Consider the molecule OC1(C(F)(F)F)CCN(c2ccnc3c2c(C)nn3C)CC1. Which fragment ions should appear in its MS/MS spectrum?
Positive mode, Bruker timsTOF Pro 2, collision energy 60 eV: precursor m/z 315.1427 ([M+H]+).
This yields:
```text
104.050/7.8%
119.061/13.7%
131.061/8.1% C8H7N2+
132.056/16.1%
132.069/10.1%
133.064/9.8%
145.076/9.5%
146.073/16.0%
147.067/20.6%
147.080/26.0%
148.087/13.8% C8H10N3+
160.081/10.5%
161.087/18.5%
162.094/16.9%
173.083/10.8%
175.099/100.0%
187.098/9.5% C10H11N4+
189.114/16.6% C10H13N4+
245.139/6.9% C13H17N4O+
315.142/14.4% C14H18F3N4O+
```
